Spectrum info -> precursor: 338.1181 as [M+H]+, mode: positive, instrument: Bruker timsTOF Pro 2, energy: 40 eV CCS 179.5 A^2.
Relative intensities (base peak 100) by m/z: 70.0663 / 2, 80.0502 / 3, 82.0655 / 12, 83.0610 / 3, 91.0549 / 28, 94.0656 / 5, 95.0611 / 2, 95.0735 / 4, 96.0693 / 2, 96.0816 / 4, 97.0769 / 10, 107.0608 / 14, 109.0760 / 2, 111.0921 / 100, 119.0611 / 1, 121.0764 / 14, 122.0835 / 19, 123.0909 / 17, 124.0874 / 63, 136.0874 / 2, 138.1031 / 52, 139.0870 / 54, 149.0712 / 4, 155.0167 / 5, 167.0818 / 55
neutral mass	337.1096
formula	C15H19N3O4S
rdbe	8
groups	carboxylic acid, sulfonamide, benzene ring, pyrazole
smiles	Cc1ccc(S(=O)(=O)NC(C(=O)O)c2c(C)nn(C)c2C)cc1
